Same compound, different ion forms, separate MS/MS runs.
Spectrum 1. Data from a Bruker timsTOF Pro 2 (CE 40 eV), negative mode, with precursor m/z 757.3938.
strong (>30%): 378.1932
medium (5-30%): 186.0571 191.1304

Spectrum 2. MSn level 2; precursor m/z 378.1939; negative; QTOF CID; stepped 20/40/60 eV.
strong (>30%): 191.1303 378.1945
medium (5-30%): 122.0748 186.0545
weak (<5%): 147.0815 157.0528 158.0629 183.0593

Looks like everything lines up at 379.2005 from 757.3938 as [2M-H]-; 379.2012 from 378.1939 as [M-H]- neutral.
{"formula": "C21H25N5O2", "fragments": "from the [M-H]- precursor, 191.1303 C10H15N4-; 186.0545 C11H8NO2-; 158.0629 C10H8NO-; 157.0528 C8H5N4-", "smiles": "COc1ccc2[nH]cc(CC(=O)N3CCCC(c4n[nH]c(C5CC5)n4)C3)c2c1", "name": "1-[3-(5-cyclopropyl-1H-1,2,4-triazol-3-yl)piperidin-1-yl]-2-(5-methoxy-1H-indol-3-yl)ethan-1-one"}
